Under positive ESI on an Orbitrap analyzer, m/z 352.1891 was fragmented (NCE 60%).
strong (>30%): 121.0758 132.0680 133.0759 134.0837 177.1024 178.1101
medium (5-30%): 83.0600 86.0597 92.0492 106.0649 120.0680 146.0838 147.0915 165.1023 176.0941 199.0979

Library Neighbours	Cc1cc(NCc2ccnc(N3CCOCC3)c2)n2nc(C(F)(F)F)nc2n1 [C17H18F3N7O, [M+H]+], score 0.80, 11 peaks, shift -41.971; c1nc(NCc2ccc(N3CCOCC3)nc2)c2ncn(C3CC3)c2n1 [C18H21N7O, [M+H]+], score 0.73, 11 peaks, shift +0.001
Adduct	[M+H]+
Formula	C18H21N7O
Groups	pyridine, morpholine, pyrazole, pyrimidine
Smiles	Cc1cnn(-c2cc(NCc3ccnc(N4CCOCC4)c3)ncn2)c1
